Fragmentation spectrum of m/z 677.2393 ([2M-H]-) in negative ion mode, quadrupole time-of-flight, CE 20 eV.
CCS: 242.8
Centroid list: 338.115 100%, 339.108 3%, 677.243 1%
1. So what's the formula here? C15H18FN3O5
